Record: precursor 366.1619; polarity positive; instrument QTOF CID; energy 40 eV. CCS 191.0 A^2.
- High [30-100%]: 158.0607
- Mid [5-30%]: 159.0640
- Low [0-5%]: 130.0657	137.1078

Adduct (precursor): [M+H]+
So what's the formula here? C21H20FN3O2
What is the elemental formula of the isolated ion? C21H21FN3O2+
Ring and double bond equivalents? 13
Proposed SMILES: Cc1[nH]c2ccccc2c1C(=O)NC1CCN(Cc2ccc(F)cc2)C1=O
